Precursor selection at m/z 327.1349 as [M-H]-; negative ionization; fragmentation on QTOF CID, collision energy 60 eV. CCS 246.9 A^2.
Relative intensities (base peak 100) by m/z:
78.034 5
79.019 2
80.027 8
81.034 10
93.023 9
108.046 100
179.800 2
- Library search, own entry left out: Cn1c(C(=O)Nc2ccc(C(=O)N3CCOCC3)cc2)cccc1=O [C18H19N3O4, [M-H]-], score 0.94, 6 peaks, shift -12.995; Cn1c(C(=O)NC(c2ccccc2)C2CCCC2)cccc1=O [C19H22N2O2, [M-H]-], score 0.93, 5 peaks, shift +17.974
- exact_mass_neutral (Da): 328.1423
- Formulas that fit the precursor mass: C18H20N2O4 (-0.4 ppm), C18H23ClF2O (+5.0 ppm), C14H24N4OS2 (+9.2 ppm); 51 CHNOPSFCl formulas within 10 ppm
- MolecularFormula: C18H20N2O4
- Proposed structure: CCC(CNC(=O)c1cccc(=O)n1C)(C(=O)O)c1ccccc1
